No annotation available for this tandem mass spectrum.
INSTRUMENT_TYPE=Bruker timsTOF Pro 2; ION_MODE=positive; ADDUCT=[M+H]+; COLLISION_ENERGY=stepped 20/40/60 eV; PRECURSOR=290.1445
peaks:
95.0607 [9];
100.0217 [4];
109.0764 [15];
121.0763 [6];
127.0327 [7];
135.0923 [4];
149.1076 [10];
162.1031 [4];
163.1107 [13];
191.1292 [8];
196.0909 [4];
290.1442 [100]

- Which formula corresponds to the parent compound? C14H19N5S
- Proposed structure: Cc1cc(C2CCN(c3nc(C4CC4)ns3)CC2)[nH]n1
